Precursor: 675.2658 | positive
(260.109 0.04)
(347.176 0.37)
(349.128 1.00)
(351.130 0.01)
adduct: [2M+Na]+
neutral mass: 326.1379
formula: C17H18N4O3
fragments: 349.128 C17H18N4NaO3+
instrument: Bruker timsTOF Pro 2
collision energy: 40 eV
ccs: 246.3
